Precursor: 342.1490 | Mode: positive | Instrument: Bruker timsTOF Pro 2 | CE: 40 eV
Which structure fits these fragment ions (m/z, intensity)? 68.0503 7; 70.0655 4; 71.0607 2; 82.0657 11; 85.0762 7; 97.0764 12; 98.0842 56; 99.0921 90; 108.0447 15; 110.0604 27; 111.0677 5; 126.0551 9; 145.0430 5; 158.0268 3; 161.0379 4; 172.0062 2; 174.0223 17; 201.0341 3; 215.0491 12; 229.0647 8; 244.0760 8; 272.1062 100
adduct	[M+H]+
neutral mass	341.1409
formula	C15H23N3O4S
rdbe	6
groups	amide, methoxy, sulfonamide, pyridine
smiles	COc1cncc(S(=O)(=O)N2CCCN(C(=O)C(C)C)CC2)c1
